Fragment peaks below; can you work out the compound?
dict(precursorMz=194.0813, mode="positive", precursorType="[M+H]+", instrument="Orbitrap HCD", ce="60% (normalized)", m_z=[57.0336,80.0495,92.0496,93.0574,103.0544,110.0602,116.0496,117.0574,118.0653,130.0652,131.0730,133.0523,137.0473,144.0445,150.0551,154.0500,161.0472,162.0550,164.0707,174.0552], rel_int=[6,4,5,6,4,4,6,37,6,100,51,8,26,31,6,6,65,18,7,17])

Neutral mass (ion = [M+H]+): 194.0813 - 1.0073 = 193.0740 Da.
Within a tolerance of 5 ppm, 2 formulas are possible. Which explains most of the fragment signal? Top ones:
C10H11NO3 +0.7 ppm, 88%
C8H13F2NS +1.8 ppm, 4%
A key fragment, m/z 130.0652, matches C9H8N+ derived from C10H11NO3 and has no counterpart in C8H13F2NS.
On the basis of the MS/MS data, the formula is C10H11NO3 (+0.7 ppm; 6 rings and double bonds).
Can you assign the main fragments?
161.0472 C9H7NO2+, loss of CH5O
144.0445 C9H6NO+, loss of CH6O2
131.0730 C9H9N+, loss of CH3O3
130.0652 C9H8N+, loss of CH4O3
117.0574 C8H7N+, loss of C2H5O3
It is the C10H11NO3 compound drawn as O=C(O)c1ccnc(C2CCCO2)c1.
